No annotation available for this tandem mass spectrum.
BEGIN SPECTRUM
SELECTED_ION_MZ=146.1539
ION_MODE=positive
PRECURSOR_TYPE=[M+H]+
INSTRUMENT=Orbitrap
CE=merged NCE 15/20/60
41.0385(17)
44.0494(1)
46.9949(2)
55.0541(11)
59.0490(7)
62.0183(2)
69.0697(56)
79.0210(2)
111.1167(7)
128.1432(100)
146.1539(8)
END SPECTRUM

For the [M+H]+ case the neutral comes to 146.1539 - 1.0073 = 145.1466 Da.
Exactly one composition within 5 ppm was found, C8H19NO, at -0.3 ppm and RDBE 0.
How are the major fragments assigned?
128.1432 C8H18N+, loss of water (H2O)
111.1167 C8H15+, loss of H5NO
69.0697 C5H9+, loss of C3H11NO
59.0490 C3H7O+, loss of C5H13N
55.0541 C4H7+, loss of C4H13NO
41.0385 C3H5+, loss of C5H15NO
Substructure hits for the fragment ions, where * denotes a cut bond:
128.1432 *C(C)(C)CCCC(C)N
111.1167 *C(C)CCCC(*)(C)C
59.0490 *C(C)(C)O
It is heptaminol, C8H19NO; SMILES string CC(N)CCCC(C)(C)O.
Chemical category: Organooxygen compounds / Alcohols and polyols
